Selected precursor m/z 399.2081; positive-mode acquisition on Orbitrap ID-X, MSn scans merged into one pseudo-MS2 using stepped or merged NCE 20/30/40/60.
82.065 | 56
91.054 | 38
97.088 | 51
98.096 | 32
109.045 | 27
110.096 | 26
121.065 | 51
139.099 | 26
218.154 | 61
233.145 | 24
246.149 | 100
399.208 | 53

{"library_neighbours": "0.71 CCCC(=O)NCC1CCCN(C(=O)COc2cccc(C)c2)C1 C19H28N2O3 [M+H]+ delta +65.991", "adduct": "[M+H]+", "formula": "C23H27FN2O3", "precursor_ion": "C23H28FN2O3+", "diagnostic_ions": "109.045 = fluorobenzyl, 91.054 = benzyl/tropylium", "groups": "amide; benzene ring; piperidine; aryl fluoride", "name": "N-[(3-FLUOROPHENYL)METHYL]-3-METHYL-1-[2-(3-METHYLPHENOXY)ACETYL]PIPERIDINE-3-CARBOXAMIDE", "smiles": "c1cc(F)cc(CNC(=O)C2(C)CCCN(C(=O)COc3cccc(C)c3)C2)c1"}
